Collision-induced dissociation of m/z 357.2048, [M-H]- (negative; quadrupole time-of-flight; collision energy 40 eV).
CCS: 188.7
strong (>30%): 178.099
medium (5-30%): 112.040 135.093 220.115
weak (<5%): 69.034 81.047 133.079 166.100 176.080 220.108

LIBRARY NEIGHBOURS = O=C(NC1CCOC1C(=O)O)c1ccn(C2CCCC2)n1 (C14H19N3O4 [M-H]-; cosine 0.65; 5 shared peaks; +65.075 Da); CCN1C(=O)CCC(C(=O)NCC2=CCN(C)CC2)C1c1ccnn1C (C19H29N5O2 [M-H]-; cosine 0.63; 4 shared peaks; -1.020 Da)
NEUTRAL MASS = 358.2117
FORMULA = C18H26N6O2
FRAGMENTS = 178.099 C9H12N3O-; 135.093 C8H11N2-; 112.040 C5H6NO2-
SMILES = CCN1C(=O)CCC(C(=O)NCc2cn(C)nc2C)C1c1ccnn1C
